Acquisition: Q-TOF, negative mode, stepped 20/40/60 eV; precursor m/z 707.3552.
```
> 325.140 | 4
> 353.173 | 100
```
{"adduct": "[2M-H]-", "formula": "C18H22N6O2"}
